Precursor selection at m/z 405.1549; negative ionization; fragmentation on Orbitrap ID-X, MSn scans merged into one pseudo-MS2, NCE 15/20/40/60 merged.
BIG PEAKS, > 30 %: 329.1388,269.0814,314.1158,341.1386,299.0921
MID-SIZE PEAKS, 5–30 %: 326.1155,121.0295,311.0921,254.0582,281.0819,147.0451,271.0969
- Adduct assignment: [M+HCOO]-
- Formula: C20H24O6
- Suggested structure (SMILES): c1(C2Oc3c(OC)cc(CCCO)cc3C2CO)ccc(O)c(OC)c1
- Compound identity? Dihydrodehydrodiconiferyl alcohol
